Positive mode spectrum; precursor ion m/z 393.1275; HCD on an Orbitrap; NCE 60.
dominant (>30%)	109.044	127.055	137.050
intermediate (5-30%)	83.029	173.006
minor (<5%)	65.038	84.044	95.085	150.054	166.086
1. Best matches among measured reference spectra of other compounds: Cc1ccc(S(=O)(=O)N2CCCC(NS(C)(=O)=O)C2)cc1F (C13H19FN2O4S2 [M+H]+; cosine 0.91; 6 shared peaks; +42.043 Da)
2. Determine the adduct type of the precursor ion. [M+H]+
3. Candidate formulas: C16H25ClF4O2S (+0.6 ppm), C19H21FN2O4S (-1.0 ppm), C9H17ClF4N10O (-2.4 ppm); 81 CHNOPSFCl formulas within 5 ppm
4. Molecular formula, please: C19H21FN2O4S
5. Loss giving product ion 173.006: C12H16N2O2
6. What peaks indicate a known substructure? 109.044 = fluorobenzyl
7. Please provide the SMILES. Cc1cc(S(=O)(=O)N2CC(Oc3cc(C)n(C4CC4)c(=O)c3)C2)ccc1F
